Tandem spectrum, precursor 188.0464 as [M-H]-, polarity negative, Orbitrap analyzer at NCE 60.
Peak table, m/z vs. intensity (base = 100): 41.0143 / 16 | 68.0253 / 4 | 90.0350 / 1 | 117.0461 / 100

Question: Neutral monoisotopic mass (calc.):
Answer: 189.0538
Question: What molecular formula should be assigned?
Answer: C9H7N3O2
Question: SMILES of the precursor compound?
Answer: O=C(O)c1ccccc1-n1cncn1
Question: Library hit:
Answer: 2-(1H-1,2,4-triazol-1-yl)benzoic acid
